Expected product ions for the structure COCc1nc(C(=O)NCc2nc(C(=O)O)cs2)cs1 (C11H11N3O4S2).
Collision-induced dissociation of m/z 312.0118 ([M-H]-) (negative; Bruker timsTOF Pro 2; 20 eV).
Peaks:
268.023; 100 (C10H10N3O2S2-) / 234.034; 44 / 190.008; 29 / 180.024; 28 / 195.023; 6 / 226.996; 5 / 219.010; 5 / 209.038; 4 / 188.999; 2 / 312.011; 2 (C11H10N3O4S2-)
CCS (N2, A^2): 173.9
